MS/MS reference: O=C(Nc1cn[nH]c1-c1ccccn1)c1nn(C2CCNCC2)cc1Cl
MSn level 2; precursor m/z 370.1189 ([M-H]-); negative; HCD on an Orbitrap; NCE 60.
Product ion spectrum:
high (over 30%):
100.9907 [C3H2ClN2-]
mid (5 to 30%):
170.0725,185.0466 [C9H5N4O-]
